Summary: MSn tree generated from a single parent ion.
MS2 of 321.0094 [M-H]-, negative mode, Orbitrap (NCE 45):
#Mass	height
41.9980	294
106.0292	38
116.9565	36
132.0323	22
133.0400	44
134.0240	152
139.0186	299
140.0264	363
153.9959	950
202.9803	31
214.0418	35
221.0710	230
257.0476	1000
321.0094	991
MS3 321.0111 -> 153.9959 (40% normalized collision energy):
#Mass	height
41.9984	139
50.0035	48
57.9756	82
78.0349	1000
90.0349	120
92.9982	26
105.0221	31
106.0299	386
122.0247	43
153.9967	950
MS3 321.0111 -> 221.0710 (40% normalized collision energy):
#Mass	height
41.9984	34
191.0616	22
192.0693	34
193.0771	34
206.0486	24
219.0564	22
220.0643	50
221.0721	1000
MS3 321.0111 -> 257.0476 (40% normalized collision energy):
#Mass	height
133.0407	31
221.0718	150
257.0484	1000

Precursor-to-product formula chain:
C14H10ClN2O3S- -(C8H6ClNO)-> C6H4NO2S-
C14H10ClN2O3S- -(ClHO2S)-> C14H9N2O-
C14H10ClN2O3S- -(O2S)-> C14H10ClN2O-
Q: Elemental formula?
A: C14H11ClN2O3S
Q: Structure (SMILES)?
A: Cc1ccc(N2C(=O)Nc3ccccc3S2(=O)=O)cc1Cl
